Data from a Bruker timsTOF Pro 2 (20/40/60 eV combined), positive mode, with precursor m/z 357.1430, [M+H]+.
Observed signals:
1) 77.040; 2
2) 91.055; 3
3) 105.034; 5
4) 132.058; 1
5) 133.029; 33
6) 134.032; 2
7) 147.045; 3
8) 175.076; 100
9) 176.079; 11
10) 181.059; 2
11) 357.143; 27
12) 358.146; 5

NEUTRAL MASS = 356.1348
DIAGNOSTIC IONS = 105.034 = benzoyl
FORMULA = C17H19F3N2O3
GROUPS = amide, lactam, benzene ring, piperazine, trifluoromethyl
SMILES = CC1(C)COc2c(C(=O)N3CCN(CC(F)(F)F)C(=O)C3)cccc21
NAME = 4-(3,3-dimethyl-2,3-dihydro-1-benzofuran-7-carbonyl)-1-(2,2,2-trifluoroethyl)piperazin-2-one
